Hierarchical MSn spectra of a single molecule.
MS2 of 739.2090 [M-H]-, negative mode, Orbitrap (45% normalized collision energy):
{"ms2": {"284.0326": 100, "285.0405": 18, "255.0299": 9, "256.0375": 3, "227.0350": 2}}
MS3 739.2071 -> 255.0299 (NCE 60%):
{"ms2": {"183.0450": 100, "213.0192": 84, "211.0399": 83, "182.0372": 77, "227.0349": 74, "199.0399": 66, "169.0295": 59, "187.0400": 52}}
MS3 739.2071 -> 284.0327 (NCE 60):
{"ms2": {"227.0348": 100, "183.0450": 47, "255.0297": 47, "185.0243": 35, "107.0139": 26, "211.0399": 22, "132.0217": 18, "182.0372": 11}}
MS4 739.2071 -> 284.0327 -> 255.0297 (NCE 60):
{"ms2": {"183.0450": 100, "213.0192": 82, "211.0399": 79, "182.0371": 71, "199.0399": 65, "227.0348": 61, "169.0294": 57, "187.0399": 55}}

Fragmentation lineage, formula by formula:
C33H39O19- -(C19H32O14)-> C14H7O5-
C33H39O19- -(C18H31O13)-> C15H8O6- -(CHO)-> C14H7O5-
formula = C33H40O19
class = Flavonoid glycosides
np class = Shikimates and Phenylpropanoids / Flavonoids
smiles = CC1OC(OCC2OC(Oc3c(-c4ccc(O)cc4)oc4cc(O)cc(O)c4c3=O)C(OC3OC(C)C(O)C(O)C3O)C(O)C2O)C(O)C(O)C1O
name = Clitorin
